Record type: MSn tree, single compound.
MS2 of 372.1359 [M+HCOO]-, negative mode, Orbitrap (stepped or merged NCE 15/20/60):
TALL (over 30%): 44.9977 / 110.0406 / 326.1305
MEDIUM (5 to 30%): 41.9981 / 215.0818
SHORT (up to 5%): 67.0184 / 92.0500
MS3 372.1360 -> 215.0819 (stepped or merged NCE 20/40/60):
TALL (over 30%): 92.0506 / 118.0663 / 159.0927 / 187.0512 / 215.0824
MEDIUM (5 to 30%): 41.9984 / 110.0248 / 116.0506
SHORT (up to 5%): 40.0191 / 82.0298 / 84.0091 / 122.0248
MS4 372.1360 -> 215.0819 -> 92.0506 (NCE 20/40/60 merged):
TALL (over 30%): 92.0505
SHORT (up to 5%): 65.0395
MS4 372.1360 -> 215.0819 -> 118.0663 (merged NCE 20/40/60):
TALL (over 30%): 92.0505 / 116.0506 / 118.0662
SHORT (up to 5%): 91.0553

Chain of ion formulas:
C19H19FN3O4- -(C7H8FNO2)-> C12H11N2O2- -(C6H5NO2)-> C6H6N-
C19H19FN3O4- -(C7H8FNO2)-> C12H11N2O2- -(C4H3NO2)-> C8H8N-
Proposed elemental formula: C18H18FN3O2
Which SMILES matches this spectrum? C1(=O)C(NC(=O)Nc2cccc(F)c2)CCCN1c1ccccc1
